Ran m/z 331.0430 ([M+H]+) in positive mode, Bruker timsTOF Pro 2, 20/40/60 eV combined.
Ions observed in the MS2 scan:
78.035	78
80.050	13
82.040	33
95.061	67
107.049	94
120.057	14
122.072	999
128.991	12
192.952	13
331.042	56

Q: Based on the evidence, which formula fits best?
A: C12H12ClFN4O2S
Q: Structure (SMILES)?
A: O=S(=O)(NC1(c2nnc[nH]2)CCC1)c1ccc(F)cc1Cl
Q: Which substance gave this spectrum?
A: 2-chloro-4-fluoro-N-[1-(4H-1,2,4-triazol-3-yl)cyclobutyl]benzene-1-sulfonamide
